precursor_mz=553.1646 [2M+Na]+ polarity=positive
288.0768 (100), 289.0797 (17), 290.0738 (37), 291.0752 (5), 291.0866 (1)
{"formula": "C14H16ClNO2", "instrument": "Bruker timsTOF Pro 2", "collision_energy": "stepped 20/40/60 eV", "ccs": "227.1"}
